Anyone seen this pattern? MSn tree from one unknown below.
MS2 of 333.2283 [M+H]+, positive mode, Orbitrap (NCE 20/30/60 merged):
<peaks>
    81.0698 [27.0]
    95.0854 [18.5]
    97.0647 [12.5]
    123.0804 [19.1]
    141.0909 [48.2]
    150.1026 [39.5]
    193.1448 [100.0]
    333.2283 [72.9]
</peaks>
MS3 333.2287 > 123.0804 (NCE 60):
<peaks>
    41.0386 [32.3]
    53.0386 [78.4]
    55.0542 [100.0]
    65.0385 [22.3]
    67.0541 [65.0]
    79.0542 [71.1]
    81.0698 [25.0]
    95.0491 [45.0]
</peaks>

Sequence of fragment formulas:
C18H29N4O2+ -(C10H18N4O)-> C8H11O+
Formula	C18H28N4O2
Smiles	O=C(CCC1CCCCO1)N1CCN(c2cc(C3CC3)[nH]n2)CC1
